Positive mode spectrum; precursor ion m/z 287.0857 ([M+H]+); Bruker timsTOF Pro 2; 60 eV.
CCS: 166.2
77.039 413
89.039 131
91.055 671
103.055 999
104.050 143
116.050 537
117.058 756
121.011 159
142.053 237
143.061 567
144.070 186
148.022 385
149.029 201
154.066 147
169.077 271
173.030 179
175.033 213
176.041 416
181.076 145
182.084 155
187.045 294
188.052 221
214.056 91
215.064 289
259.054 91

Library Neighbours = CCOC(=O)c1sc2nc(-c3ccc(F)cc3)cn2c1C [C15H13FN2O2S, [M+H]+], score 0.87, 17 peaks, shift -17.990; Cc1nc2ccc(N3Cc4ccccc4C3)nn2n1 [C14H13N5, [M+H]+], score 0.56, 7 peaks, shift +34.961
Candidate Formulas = C15H11F5 (+1.2 ppm), C15H14N2O2S (+2.9 ppm), C14H19ClO2S (-3.5 ppm), C8H17ClFN4O2P (+7.9 ppm), C9H14ClF3N4O (-8.4 ppm); 43 CHNOPSFCl formulas within 10 ppm
Formula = C15H14N2O2S
Fragments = 259.054 C13H11N2O2S+, 215.064 C12H11N2S+, 214.056 C12H10N2S+, 77.039 C6H5+
Diagnostic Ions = 77.039 = phenyl
Smiles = CCOC(=O)c1sc2nc(-c3ccccc3)cn2c1C
